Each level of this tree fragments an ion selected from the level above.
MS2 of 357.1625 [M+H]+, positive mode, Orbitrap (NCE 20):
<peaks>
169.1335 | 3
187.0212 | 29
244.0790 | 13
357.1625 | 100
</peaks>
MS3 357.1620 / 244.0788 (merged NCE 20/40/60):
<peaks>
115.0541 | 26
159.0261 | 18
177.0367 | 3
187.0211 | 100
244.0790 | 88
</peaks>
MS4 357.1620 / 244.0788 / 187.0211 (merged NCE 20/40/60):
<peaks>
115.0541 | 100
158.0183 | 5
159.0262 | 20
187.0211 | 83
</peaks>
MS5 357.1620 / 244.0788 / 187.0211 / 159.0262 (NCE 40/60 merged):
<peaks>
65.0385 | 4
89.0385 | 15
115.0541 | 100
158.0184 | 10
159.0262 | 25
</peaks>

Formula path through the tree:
C20H25N2O2S+, minus C6H11NO gives C14H14NOS+, minus C3H7N gives C11H7OS+, minus CO gives C10H7S+
Which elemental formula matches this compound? C20H24N2O2S. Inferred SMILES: O=C(c1ccc(-c2ccsc2)cc1)N1CCCN(C2CCOC2)CC1.
